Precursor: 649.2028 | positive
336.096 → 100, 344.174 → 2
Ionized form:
[2M+Na]+
Top-ranked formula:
C16H15N3O4
Instrument:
Bruker timsTOF Pro 2
Which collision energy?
20 eV
Collision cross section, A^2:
247.4
